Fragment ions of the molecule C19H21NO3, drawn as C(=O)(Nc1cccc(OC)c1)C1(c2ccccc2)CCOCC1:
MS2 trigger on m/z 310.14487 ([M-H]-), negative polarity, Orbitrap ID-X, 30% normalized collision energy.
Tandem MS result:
59.01342 0.03
115.05450 0.16
117.07007 0.07
145.06506 0.22
157.06506 0.04
159.08052 1.00
161.09622 0.35
310.14368 0.71
